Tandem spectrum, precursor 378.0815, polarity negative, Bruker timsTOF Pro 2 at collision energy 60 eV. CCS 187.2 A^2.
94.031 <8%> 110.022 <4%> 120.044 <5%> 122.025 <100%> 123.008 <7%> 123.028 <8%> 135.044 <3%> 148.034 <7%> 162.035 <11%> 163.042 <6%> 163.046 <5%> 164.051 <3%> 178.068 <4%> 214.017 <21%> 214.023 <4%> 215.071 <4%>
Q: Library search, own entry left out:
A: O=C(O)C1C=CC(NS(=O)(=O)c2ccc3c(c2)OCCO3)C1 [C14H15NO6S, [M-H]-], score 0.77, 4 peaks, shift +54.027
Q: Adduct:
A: [M-H]-
Q: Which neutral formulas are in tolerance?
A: C18H18FNO5S (-0.5 ppm), C19H11F2N5O2 (+1.8 ppm), C15H17ClF3N3O3 (-6.0 ppm), C17H19FN3O2PS (-8.4 ppm); 140 CHNOPSFCl formulas within 10 ppm
Q: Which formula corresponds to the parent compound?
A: C18H18FNO5S
Q: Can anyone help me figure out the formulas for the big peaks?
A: 178.068 C10H9FNO-; 164.051 C9H7FNO-; 148.034 C9H5FO-
Q: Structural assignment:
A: N(C1CCc2cc(F)c(OC)cc21)S(=O)(=O)c1ccc2c(c1)OCCO2
